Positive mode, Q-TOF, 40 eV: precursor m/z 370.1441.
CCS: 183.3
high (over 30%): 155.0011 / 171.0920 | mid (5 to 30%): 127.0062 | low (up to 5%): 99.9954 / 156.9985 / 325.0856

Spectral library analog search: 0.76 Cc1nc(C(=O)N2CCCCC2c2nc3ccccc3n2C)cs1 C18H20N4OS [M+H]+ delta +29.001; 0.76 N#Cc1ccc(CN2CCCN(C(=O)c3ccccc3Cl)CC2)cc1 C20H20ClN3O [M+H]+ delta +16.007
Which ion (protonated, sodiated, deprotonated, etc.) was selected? [M+H]+
Formula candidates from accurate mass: C11H18F3N7O4 (-1.1 ppm), C16H23N3O5S (+2.7 ppm), C19H20ClN5O (+3.2 ppm), C10H24N7O4PS (+5.5 ppm), C9H23F3N5O5P (-5.6 ppm); 84 CHNOPSFCl formulas within 10 ppm
What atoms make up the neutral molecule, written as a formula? C19H20ClN5O
Can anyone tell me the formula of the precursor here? C19H21ClN5O+
Which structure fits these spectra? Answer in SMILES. CC(Nc1ncc(C(=O)N(C)C)cc1Cl)c1cccc(-n2ccnc2)c1
